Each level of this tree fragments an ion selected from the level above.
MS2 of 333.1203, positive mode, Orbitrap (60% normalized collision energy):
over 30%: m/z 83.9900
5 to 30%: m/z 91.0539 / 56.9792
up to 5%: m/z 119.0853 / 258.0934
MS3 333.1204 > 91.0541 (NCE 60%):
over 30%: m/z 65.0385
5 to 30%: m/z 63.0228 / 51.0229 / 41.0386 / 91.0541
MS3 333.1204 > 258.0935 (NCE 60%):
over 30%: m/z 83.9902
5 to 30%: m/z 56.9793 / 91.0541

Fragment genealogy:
C16H21N4S2+ -(C9H14N4S2)-> C7H7+
C16H21N4S2+ -(C3H7S)-> C13H14N4S+
{"adduct": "[M+H]+", "formula": "C16H20N4S2", "smiles": "CCCSCc1nnc2sc(C(CC)c3ccccc3)nn12"}
